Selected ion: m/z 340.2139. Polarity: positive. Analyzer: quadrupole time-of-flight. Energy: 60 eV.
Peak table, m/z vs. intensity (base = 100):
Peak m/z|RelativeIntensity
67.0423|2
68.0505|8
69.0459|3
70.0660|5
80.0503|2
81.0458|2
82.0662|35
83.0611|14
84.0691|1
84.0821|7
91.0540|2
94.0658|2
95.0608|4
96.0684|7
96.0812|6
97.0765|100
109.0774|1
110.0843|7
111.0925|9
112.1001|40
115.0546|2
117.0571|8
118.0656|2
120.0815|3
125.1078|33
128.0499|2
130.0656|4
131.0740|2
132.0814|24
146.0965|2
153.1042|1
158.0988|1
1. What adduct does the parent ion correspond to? [M+H]+
2. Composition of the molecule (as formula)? C19H25N5O
3. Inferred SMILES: O=C(CN1CCN(CCn2ccnc2)CC1)N1CCc2ccccc21
